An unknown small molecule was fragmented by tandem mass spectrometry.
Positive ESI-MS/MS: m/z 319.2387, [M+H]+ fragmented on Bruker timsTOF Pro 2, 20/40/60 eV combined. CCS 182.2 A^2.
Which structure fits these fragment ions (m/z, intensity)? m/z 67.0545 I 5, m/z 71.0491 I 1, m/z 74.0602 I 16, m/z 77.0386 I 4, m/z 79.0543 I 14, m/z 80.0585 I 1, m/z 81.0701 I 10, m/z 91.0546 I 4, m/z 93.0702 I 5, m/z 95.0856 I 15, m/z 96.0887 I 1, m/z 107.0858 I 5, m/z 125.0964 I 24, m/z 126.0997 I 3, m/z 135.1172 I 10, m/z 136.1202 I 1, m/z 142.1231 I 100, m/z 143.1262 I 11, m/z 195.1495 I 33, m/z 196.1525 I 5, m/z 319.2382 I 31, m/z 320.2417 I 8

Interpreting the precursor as [M+H]+ gives M = 319.2387 - 1.0073, i.e. 318.2314 Da.
A 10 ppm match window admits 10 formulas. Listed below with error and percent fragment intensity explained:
C12H30N8S 0.0 ppm, 22%
C16H31FN2O3 -1.4 ppm, 62%
C19H30N2O2 +2.2 ppm, 89%
C12H27FN8O +7.0 ppm, 86%
C16H34N2O2S -8.4 ppm, 62%
Preferred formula C19H30N2O2 -- +2.2 ppm, RDBE 6, strongest fragment support.
Peak-by-peak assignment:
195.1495 C11H19N2O+, loss of C8H12O
142.1231 C8H16NO+, loss of C11H15NO
135.1172 C10H15+, loss of C9H16N2O2
125.0964 C8H13O+, loss of C11H18N2O
95.0856 C7H11+, loss of C12H20N2O2
79.0543 C6H7+, loss of C13H24N2O2
74.0602 C3H8NO+, loss of C16H23NO
Rough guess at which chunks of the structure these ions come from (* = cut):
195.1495 *NC(=O)NC1CC2CC1C1CCCC21
142.1231 *NC1CCOC2(CCC2)C1
135.1172 *C1CC2CC1C1CCCC21
125.0964 *C1CCOC2(CCC2)C1
Assigned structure O=C(NC1CCOC2(CCC2)C1)NC1CC2CC1C1CCCC21; molecular formula C19H30N2O2.
